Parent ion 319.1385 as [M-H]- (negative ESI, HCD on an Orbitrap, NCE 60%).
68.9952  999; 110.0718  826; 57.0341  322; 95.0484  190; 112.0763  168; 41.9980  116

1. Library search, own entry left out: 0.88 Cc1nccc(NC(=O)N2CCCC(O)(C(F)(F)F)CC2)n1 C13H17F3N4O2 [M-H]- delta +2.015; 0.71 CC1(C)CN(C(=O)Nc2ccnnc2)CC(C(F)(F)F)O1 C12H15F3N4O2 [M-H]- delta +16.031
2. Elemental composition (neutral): C13H19F3N4O2
3. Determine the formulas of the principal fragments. 110.0718 C5H8N3-; 68.9952 CF3-; 57.0341 C3H5O-
4. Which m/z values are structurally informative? 41.9980 = cyanate
5. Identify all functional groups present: alcohol; urea; pyrazole; trifluoromethyl
6. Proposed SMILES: Cc1cc(NC(=O)N2CCCC(O)(C(F)(F)F)CC2)n(C)n1
